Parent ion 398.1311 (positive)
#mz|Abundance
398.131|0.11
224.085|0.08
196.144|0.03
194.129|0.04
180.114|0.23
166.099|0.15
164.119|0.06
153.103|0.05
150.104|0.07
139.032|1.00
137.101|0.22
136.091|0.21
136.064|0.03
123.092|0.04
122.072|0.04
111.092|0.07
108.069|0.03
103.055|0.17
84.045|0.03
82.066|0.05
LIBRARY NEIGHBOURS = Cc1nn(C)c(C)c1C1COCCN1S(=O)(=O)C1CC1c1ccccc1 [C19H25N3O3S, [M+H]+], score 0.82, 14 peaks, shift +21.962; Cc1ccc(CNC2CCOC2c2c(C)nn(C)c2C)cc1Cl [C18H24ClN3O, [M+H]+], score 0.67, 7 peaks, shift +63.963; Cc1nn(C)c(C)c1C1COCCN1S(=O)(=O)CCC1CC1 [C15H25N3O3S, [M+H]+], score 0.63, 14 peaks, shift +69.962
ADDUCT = [M+H]+
NEUTRAL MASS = 397.1227
CANDIDATE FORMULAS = C13H27ClF3N3OS2 (+0.5 ppm), C15H22ClF6NO2 (-1.3 ppm), C18H24ClN3O3S (+2.9 ppm), C12H25F2NO9S (+5.1 ppm), C15H19F4N3O5 (-5.7 ppm); 148 CHNOPSFCl formulas within 10 ppm
FORMULA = C18H24ClN3O3S
GROUPS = sulfonamide, benzene ring, morpholine, pyrazole, aryl chloride
SMILES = Cc1nn(C)c(C)c1C1COCCN1S(=O)(=O)CCc1ccccc1Cl
INSTRUMENT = Bruker timsTOF Pro 2
COLLISION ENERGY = 40 eV
CCS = 187.6
